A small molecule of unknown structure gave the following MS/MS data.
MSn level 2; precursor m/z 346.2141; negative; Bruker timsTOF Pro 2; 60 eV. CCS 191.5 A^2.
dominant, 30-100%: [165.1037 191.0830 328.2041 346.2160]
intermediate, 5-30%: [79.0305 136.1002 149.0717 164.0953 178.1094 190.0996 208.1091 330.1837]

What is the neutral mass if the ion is [M-H]-? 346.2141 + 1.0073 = 347.2214 Da.
Formula: C19H29N3O3, +1.4 ppm, RDBE 7 (one of 19 candidates at 10 ppm).
Sub-formulas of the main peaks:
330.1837 C18H24N3O3-, loss of CH4
328.2041 C19H26N3O2-, loss of water (H2O)
208.1091 C10H14N3O2-, loss of C9H14O
191.0830 C10H11N2O2-, loss of C9H17NO
190.0996 C10H12N3O-, loss of C9H16O2
165.1037 C9H13N2O-, loss of C10H15NO2
164.0953 C9H12N2O-, loss of C10H16NO2
149.0717 C8H9N2O-, loss of C11H19NO2
79.0305 C4H3N2-, loss of C15H25NO3
Fragmentation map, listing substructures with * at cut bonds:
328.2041 *C12CCCCC1CN(C(=O)c1c(C)nc(C(C)(C)C)[nH]c1=O)CC2
208.1091 *N(*)C(=O)c1c(C)nc(C(C)(C)C)[nH]c1=O
191.0830 *C(=O)c1c(C)nc(C(C)(C)C)[nH]c1=O
165.1037 *c1c(C)nc(C(C)(C)C)[nH]c1=O
All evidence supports C19H29N3O3 with the connectivity Cc1nc(C(C)(C)C)[nH]c(=O)c1C(=O)N1CCC2(O)CCCCC2C1.
